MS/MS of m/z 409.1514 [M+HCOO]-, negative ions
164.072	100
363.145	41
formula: C20H20N4O3
fragments: 363.145 C20H19N4O3-; 164.072 C9H10NO2-
neutral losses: CH2O2 (formic acid from the adduct) to 363.145
groups: ester; urea; benzene ring; pyrazole
smiles: c1(-n2cccn2)ccc(CNC(=O)Nc2ccc(C(=O)OCC)cc2)cc1
instrument: Orbitrap ID-X
collision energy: NCE 20
